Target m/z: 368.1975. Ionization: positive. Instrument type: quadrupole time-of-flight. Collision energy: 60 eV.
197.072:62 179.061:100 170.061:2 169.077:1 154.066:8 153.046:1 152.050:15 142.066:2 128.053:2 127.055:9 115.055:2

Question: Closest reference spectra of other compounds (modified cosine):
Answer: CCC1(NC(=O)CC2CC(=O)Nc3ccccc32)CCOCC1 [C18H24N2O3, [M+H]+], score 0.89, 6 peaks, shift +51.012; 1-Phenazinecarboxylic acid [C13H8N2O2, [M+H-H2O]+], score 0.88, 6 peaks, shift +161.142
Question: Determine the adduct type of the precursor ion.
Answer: [M+H]+
Question: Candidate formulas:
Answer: C21H25N3O3 (+1.7 ppm), C13H30ClN7OS (-5.1 ppm), C16H34ClN3S2 (+5.3 ppm), C26H25NO (-9.2 ppm); 48 CHNOPSFCl formulas within 10 ppm
Question: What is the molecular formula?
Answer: C21H25N3O3
Question: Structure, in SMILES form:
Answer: CC1CN(C(=O)Nc2cccnc2-c2ccccc2)CC2(CCOC2C)O1
